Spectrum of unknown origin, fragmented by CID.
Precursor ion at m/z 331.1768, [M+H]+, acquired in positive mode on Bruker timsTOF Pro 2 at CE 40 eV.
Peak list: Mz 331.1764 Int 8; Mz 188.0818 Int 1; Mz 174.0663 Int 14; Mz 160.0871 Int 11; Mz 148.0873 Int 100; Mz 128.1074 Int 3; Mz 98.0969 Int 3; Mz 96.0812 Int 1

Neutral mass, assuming [M+H]+: 331.1768 - 1.0073 = 330.1695 Da.
Formula: C17H22N4O3, +1.0 ppm, RDBE 9 (one of 41 candidates at 10 ppm).
The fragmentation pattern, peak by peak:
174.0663 C9H8N3O+, loss of C8H15NO2
160.0871 C9H10N3+, loss of C8H13NO3
148.0873 C8H10N3+, loss of C9H13NO3
128.1074 C7H14NO+, loss of C10H9N3O2
These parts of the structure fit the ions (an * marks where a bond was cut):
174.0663 *C(=O)Nc1ccc2nc(C)cn2c1
148.0873 *Nc1ccc2nc(C)cn2c1
Verdict: 2-(3-methoxy-2-oxoazepan-1-yl)-N-{2-methylimidazo[1,2-a]pyridin-6-yl}acetamide, formula C17H22N4O3, SMILES n12cc(NC(=O)CN3CCCCC(OC)C3=O)ccc1nc(C)c2.
